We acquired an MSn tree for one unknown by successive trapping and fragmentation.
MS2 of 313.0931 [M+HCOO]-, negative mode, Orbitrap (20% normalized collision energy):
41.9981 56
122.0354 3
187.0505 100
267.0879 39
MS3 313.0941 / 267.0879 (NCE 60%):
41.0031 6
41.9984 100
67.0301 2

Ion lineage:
C15H13N4O4-, minus CH2O2 gives C14H11N4O2-
Question: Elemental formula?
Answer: C14H12N4O2
Question: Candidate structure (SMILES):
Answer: O=C(NCc1cnc[nH]1)c1cc(-c2ccccc2)no1
